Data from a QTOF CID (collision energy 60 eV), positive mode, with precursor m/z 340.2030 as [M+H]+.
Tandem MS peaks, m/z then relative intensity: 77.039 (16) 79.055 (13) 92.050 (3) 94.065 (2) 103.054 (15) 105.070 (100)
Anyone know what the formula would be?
C20H25N3O2
Best-matching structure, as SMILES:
Cc1ccccc1CN(Cc1cccnc1)C(=O)NCC1CCCO1
